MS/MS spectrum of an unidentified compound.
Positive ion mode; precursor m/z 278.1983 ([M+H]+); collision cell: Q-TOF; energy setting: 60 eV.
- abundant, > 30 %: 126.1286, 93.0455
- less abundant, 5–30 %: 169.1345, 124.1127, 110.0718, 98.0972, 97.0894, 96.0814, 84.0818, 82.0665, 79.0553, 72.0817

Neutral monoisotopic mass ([M+H]+): 278.1983 - 1.0073 = 277.1910 Da
7 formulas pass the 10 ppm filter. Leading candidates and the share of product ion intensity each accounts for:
C11H24FN5O2 -1.4 ppm, 54%
C14H23N5O +2.8 ppm, 100%
C12H28N3O2P -3.2 ppm, 54%
C11H27N5OS -9.4 ppm, 54%
Going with C14H23N5O here - most fragments fit it, +2.8 ppm off, RDBE 6.
Given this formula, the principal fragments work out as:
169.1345 C9H17N2O+, loss of C5H7N3
126.1286 C8H16N+, loss of C6H8N4O
98.0972 C6H12N+, loss of C8H12N4O
93.0455 C5H5N2+, loss of C9H19N3O
82.0665 C5H8N+, loss of C9H16N4O
Fragment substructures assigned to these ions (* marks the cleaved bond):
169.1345 *C(=O)NCC1CCN(CC)CC1
126.1286 *CC1CCN(CC)CC1
93.0455 *Cc1cnccn1
82.0665 *C1CCN(*)CC1
Pretty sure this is CCN1CCC(CNC(=O)NCc2cnccn2)CC1 - formula checks out as C14H23N5O.
